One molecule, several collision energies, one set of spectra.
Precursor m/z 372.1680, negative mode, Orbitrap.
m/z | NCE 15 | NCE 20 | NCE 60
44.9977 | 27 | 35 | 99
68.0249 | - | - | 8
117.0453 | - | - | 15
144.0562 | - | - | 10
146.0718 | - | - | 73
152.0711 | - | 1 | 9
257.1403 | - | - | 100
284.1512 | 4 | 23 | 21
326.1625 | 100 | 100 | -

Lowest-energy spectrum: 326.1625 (C17H20N5O2-) on top. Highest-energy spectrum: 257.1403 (C14H17N4O-) on top.
What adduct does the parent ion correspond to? [M+HCOO]-
Formula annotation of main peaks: 326.1625 C17H20N5O2-, 284.1512 C15H18N5O-, 257.1403 C14H17N4O-, 146.0718 C8H8N3-
Molecular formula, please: C17H21N5O2
2D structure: CC(=O)N1CCCCC1C(=O)NCc1cccc(-n2cncn2)c1
